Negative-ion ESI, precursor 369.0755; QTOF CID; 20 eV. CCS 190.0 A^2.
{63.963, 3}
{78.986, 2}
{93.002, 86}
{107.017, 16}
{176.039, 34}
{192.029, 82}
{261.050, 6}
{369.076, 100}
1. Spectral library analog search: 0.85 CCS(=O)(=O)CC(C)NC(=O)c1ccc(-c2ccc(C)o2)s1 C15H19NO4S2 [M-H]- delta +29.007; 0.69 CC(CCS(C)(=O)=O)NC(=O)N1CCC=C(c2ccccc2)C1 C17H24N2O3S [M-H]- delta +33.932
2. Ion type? [M-H]-
3. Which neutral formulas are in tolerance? C12H16ClN8O2P (+1.5 ppm), C16H19FN2O3S2 (+1.8 ppm), C14H24FO4PS2 (-2.7 ppm), C16H16F2N2O4S (+7.8 ppm); 161 CHNOPSFCl formulas within 10 ppm
4. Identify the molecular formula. C16H19FN2O3S2
5. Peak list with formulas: 192.029 C10H7FNS-; 176.039 C6H10NO3S-; 93.002 C2H5O2S-
6. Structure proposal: CCS(=O)(=O)CC(C)NC(=O)c1cnc(Cc2ccc(F)cc2)s1
